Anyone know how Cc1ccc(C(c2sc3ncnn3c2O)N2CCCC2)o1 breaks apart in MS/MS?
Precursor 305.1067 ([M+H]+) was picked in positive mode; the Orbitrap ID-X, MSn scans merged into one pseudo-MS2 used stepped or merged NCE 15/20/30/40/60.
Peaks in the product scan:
+++ (>30%): 72.081 [C4H10N+],151.032,179.027,206.038 [C9H8N3OS+],234.033 [C10H8N3O2S+]
++ (5-30%): 135.055,163.020,305.107 [C14H17N4O2S+]
+ (<5%): 93.057 [C6H7N+],121.052 [C7H7NO+],137.006,152.016
